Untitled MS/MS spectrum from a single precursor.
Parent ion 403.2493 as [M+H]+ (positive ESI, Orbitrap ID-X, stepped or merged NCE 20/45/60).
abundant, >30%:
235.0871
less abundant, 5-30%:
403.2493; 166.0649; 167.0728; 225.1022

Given [M+H]+, one obtains M = 403.2493 - 1.0073 = 402.2420 Da.
Exam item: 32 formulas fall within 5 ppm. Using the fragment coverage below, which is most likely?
C25H30N4O +0.2 ppm, 100%
C17H32ClFN8 -0.6 ppm, 93%
C19H35ClF4N2 -1.2 ppm, 81%
C12H29F3N10O2 -1.7 ppm, 94%
Preferred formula C25H30N4O -- +0.2 ppm, RDBE 13, strongest fragment support.
Which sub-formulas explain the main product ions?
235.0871 C15H11N2O+, loss of C10H20N2
225.1022 C14H13N2O+, loss of C11H18N2
Which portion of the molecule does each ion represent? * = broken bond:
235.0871 *C(=O)c1ccc2c(c1)nc(C)n2-c1ccccc1
Answer: C25H30N4O, Cc1nc2cc(C(=O)N3CCCC(C4CCCNC4)C3)ccc2n1-c1ccccc1
